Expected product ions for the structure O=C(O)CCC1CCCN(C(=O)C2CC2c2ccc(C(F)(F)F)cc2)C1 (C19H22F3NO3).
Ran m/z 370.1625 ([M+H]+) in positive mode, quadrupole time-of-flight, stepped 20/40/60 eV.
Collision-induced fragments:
96.082(282) <C6H10N+>;127.055(352);140.108(891) <C8H14NO+>;165.051(377) <C10H7F2+>;193.047(552) <C11H7F2O+>;195.042(353) <C11H6F3+>;213.053(1000) <C11H8F3O+>;370.163(822) <C19H23F3NO3+>
CCS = 188.9
